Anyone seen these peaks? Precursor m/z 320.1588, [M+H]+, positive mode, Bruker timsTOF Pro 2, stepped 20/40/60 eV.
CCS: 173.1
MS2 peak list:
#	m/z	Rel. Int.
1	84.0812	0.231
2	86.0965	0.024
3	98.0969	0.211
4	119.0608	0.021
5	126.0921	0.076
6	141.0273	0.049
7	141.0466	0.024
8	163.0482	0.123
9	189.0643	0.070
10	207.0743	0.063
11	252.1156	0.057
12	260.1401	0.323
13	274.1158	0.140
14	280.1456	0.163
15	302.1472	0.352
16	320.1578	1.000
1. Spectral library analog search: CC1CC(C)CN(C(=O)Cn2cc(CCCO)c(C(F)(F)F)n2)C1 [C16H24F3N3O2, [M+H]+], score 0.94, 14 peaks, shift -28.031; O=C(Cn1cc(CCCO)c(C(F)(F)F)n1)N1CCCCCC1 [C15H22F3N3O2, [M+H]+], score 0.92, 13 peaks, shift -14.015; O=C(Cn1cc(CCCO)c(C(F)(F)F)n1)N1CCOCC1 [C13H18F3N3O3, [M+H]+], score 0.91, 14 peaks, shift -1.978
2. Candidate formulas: C15H24F2NO2P (+0.8 ppm), C14H20F3N3O2 (+2.4 ppm), C12H25N5OS2 (+4.6 ppm); 31 CHNOPSFCl formulas within 10 ppm
3. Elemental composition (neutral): C14H20F3N3O2
4. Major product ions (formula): 302.1472 C14H19F3N3O+, 280.1456 C14H19FN3O2+, 260.1401 C14H18N3O2+, 98.0969 C6H12N+, 84.0812 C5H10N+
5. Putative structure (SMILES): O=C(Cn1cc(CCCO)c(C(F)(F)F)n1)N1CCCCC1
